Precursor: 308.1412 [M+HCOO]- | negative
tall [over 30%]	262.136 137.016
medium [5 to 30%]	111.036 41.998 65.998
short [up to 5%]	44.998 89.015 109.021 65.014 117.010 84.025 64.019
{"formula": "C14H18FN3O", "precursor_ion": "C15H19FN3O3-", "diagnostic_ions": "41.998 = cyanate", "rdbe": "7", "groups": "urea, pyridine, piperidine, aryl fluoride", "smiles": "C1C2CCCC1CN(C(=O)Nc1ccc(F)nc1)C2", "instrument": "Orbitrap ID-X, MSn scans merged into one pseudo-MS2", "collision_energy": "merged NCE 15/20/40/60"}
